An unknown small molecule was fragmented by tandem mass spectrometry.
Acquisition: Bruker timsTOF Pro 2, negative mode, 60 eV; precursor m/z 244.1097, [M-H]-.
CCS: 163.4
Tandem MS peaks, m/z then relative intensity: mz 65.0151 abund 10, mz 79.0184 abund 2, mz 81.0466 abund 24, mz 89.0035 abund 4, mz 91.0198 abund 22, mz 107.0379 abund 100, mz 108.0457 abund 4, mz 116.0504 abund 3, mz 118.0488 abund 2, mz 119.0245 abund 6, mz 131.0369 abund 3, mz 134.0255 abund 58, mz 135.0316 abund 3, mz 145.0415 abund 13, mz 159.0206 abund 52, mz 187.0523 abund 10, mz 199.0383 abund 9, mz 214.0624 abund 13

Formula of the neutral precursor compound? C13H15N3O2. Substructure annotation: amide; benzene ring; pyrazole. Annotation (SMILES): c1ccc(NC(=O)c2cc(C)n[nH]2)cc1OCC.
